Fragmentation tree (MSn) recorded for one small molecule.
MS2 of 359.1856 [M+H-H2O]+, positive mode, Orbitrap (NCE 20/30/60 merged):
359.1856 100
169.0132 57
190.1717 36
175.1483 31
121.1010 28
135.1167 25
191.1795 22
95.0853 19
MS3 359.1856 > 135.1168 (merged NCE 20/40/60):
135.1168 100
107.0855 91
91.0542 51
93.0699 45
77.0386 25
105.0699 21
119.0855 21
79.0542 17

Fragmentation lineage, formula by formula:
C21H27O5+ -(C11H12O5)-> C10H15+
Anyone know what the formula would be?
C21H28O6
State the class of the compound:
Naphthopyrans
What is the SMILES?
C1CC2C(C)(C)C(O)CCC2(C)C2Cc3c(oc(C(=O)O)cc3=O)OC12C
